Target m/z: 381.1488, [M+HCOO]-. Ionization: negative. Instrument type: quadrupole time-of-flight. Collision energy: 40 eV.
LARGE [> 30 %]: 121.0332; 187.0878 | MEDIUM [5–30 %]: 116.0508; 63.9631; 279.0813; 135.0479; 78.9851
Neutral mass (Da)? 336.1508
What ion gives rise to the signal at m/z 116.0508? C8H6N-
Best-fit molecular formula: C17H24N2O3S
Anyone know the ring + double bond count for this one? 7
Q: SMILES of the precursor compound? CC(C)(C)S(=O)(=O)CCNC(=O)CCn1ccc2ccccc21
Compound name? 3-(1H-indol-1-yl)-N-[2-(2-methylpropane-2-sulfonyl)ethyl]propanamide
